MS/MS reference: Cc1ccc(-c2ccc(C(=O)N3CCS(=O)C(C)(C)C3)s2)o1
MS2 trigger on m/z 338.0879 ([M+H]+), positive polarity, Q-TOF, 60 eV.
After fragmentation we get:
minor (<5%) at m/z 102.0462 134.0190 [C8H6S+].
moderate (5-30%) at m/z 91.0545 135.0268 [C8H7S+] 163.0216 [C9H7OS+] 191.0167 [C10H7O2S+].
major (>30%) at m/z 119.0494.
Ion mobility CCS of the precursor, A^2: 176.7
